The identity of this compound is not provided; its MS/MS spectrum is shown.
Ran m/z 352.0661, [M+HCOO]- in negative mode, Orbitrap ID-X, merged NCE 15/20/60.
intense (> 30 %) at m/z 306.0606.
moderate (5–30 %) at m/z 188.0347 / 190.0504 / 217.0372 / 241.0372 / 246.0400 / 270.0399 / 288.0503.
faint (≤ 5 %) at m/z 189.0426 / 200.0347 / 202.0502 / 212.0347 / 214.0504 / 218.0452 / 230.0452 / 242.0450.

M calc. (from [M+HCOO]-): 352.0661 - 44.9982 = 307.0679 Da
Even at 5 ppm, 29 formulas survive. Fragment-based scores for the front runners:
C9H14ClN5O5 -1.5 ppm, 81%
C8H14FN7OS2 -2.1 ppm, 86%
C8H20ClFN3O2PS -2.4 ppm, 86%
C14H13NO7 -4.2 ppm, 95%
C10H9F4N5O2 -4.4 ppm, 94%
Note: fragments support C14H13NO7 best. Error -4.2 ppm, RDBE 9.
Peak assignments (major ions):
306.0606 C14H12NO7-, loss of formic acid from the adduct (CH2O2)
288.0503 C14H10NO6-, loss of CH4O3
270.0399 C14H8NO5-, loss of CH6O4
246.0400 C12H8NO5-, loss of C3H6O4
190.0504 C10H8NO3-, loss of C5H6O6
Everything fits Narciclasine, C14H13NO7, SMILES O=C1NC2C(=CC(O)C(O)C2O)c2cc3c(c(O)c21)OCO3.
Natural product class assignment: Alkaloids; Tyrosine alkaloids; Amarylidaceae alkaloids
